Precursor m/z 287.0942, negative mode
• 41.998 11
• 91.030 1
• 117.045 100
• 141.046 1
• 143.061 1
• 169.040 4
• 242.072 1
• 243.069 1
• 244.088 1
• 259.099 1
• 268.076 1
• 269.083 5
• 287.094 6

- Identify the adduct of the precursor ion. [M-H]-
- Formula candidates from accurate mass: C17H12N4O (+1.3 ppm), C13H17FO6 (+1.9 ppm), C11H19F3O3S (+2.7 ppm), C14H13FN4O2 (-2.7 ppm), C9H22ClN2O4P (+3.1 ppm); 19 CHNOPSFCl formulas within 5 ppm
- What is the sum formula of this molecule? C17H12N4O
- What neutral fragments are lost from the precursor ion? H2O (water) to 269.083
- Output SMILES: O=C(Nc1cnc2ccccc2c1)c1ccc2nccn2c1
- Instrument: Orbitrap ID-X
- Collision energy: 45% (normalized)
